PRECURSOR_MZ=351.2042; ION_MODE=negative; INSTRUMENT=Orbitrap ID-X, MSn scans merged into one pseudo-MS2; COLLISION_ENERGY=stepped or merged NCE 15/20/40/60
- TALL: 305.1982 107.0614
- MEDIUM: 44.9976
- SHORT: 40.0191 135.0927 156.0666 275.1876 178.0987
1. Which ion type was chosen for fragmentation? [M+HCOO]-
2. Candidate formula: C16H26N4O2
3. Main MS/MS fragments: 305.1982 C16H25N4O2-, 107.0614 C6H7N2-, 40.0191 C2H2N-
4. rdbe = 6
5. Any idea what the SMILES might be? Cc1nc2c([nH]1)CC(C(=O)NCCCN1CCOCC1)CC2
